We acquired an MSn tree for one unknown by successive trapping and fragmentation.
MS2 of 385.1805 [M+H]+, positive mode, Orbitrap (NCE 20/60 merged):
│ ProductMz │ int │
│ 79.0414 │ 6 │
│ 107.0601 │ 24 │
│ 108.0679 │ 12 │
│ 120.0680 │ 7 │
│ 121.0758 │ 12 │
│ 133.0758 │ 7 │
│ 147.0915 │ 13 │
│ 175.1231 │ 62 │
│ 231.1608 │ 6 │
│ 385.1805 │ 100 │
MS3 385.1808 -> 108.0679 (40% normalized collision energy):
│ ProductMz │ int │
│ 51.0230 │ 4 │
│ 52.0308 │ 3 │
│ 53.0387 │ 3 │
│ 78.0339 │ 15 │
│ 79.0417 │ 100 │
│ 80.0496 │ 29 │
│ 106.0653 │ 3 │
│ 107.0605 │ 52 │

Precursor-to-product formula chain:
C19H25N6OS+ -(C13H17N4OS)-> C6H8N2+
1. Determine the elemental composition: C19H24N6OS
2. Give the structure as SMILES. CCc1cc(=O)n2nc(N(C)CC3CCN(c4ccncc4)CC3)sc2n1
